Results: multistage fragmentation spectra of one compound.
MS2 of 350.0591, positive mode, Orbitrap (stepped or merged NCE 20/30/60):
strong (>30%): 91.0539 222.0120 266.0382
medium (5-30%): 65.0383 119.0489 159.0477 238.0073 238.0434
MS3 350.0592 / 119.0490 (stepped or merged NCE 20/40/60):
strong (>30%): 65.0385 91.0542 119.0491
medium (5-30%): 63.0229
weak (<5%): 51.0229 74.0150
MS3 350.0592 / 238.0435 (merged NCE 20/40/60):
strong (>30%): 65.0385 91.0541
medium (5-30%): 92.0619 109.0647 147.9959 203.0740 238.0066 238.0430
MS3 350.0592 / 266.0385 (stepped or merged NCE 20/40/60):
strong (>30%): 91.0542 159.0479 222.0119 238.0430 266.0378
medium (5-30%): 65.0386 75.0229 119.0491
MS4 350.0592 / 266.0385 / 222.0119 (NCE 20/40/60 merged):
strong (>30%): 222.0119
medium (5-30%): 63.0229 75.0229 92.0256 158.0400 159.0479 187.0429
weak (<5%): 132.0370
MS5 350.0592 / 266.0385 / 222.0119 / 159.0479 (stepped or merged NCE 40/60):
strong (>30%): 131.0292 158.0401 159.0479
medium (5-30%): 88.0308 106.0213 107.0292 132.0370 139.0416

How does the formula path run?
C17H14ClFNO4+, minus C9H7ClFNO3 gives C8H7O+
C17H14ClFNO4+, minus C5H4O3 gives C12H10ClFNO+
C17H14ClFNO4+, minus C4H4O2 gives C13H10ClFNO2+, minus C2H4O gives C11H6ClFNO+, minus CClO gives C10H6FN+
- What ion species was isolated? [M+H]+
- Suggest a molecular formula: C17H13ClFNO4
- Class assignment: Benzenoids > Benzene and substituted derivatives > 2-phenoxypropionic acid esters
- Any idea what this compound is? Clodinafop-Propargyl
- Resolved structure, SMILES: C#CCOC(=O)C(C)Oc1ccc(Oc2ncc(Cl)cc2F)cc1
